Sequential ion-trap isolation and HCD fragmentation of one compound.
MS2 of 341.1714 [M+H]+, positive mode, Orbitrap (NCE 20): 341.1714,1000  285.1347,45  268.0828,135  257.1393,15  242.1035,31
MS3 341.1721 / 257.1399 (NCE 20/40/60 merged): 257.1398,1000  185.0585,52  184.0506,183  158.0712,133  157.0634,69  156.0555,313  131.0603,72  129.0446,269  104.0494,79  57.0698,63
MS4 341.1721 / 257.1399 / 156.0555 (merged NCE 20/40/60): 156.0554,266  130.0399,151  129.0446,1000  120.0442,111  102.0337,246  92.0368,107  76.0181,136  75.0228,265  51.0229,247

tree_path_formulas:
C17H21N6O2+, minus C3H4N2O gives C14H17N4O+, minus C5H11NO gives C9H6N3+
formula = C17H20N6O2
name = N-BUTYL-5-METHYL-1-[4-(3-METHYL-1,2,4-OXADIAZOL-5-YL)PYRIDIN-2-YL]-1H-PYRAZOLE-4-CARBOXAMIDE
smiles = c1(-n2ncc(C(=O)NCCCC)c2C)cc(-c2nc(C)no2)ccn1
